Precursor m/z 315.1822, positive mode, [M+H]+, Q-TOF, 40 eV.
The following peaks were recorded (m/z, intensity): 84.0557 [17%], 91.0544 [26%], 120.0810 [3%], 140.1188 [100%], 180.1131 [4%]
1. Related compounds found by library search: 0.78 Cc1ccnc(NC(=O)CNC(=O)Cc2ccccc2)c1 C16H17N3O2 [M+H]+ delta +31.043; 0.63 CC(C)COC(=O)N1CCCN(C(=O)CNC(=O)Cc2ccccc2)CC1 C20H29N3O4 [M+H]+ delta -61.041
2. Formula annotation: C17H22N4O2
3. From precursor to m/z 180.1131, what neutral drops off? C8H9NO
4. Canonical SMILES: CC(C)(C)c1cc(NC(=O)CNC(=O)Cc2ccccc2)[nH]n1
5. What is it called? N-{[(3-tert-butyl-1H-pyrazol-5-yl)carbamoyl]methyl}-2-phenylacetamide
